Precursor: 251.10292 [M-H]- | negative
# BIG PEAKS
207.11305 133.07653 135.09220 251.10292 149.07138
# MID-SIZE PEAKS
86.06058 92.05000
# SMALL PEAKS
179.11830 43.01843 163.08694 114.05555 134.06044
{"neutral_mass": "252.1110", "formula": "C12H16N2O4", "smiles": "Cc1nc(C(=O)N(C)CC(C)O)ccc1C(=O)O", "instrument": "Orbitrap ID-X", "collision_energy": "20% (normalized)"}
